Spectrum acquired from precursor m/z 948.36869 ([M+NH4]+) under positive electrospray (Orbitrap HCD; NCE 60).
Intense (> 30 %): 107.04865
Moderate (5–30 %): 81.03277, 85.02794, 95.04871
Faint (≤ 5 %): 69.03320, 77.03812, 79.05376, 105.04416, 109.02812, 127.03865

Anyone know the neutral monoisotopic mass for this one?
930.3369
Determine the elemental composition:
C42H58O23
Any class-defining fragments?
107.04865 = hydroxybenzyl; 77.03812 = phenyl
Compound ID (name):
Gymnoside III
Annotated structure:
CC(=O)OCC1OC(OC(CC(=O)OCc2ccc(OC3OC(CO)C(O)C(O)C3O)cc2)(CC(C)C)C(=O)OCc2ccc(OC3OC(CO)C(O)C(O)C3O)cc2)C(O)C(O)C1O
